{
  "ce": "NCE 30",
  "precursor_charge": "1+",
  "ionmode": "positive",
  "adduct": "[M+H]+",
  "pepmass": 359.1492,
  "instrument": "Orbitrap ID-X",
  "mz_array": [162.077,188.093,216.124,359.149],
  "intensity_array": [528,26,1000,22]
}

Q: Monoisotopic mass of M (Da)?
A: 358.1421
Q: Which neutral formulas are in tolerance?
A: C16H19ClN8 (-0.5 ppm), C15H23ClN4O4 (+3.2 ppm), C13H25ClF2N4OS (+3.8 ppm); 41 CHNOPSFCl formulas within 5 ppm
Q: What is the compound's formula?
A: C16H19ClN8
Q: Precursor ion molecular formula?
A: C16H20ClN8+
Q: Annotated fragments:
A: 216.124 C11H14N5+; 162.077 C7H8N5+
Q: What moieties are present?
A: piperidine; imidazole; pyrimidine; aryl chloride
Q: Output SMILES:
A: CN(c1ncc(Cl)cn1)C1CCN(c2ncnc3c2ncn3C)CC1
